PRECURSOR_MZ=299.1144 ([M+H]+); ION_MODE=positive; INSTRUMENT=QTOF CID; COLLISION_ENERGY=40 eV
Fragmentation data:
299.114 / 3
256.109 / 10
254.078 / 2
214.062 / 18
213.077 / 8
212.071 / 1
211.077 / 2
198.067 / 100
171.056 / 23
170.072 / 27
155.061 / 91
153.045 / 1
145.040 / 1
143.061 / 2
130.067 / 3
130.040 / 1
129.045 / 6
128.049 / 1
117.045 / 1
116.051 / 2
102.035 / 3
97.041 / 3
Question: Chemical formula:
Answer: C15H14N4O3
Question: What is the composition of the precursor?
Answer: C15H15N4O3+
Question: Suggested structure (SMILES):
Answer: c1(-c2noc(COCC)n2)ccc(Oc2ncccn2)cc1
